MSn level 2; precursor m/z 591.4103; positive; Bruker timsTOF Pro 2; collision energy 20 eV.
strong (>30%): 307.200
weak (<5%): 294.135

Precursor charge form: [2M+Na]+. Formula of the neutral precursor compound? C15H28N2O3. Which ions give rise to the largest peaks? 307.200 C15H28N2NaO3+.
